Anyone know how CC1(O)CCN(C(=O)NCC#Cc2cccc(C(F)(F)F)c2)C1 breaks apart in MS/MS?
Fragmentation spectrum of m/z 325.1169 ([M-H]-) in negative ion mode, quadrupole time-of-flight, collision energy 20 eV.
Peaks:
strong (>30%): 225.0413 [C11H6F3NO-] 255.0749 [C12H10F3N2O-] 325.1174 [C16H16F3N2O2-]
medium (5-30%): 224.0305 224.0398 226.0498 [C11H7F3NO-] 255.0383 305.1157 [C16H15F2N2O2-]
CCS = 174.6
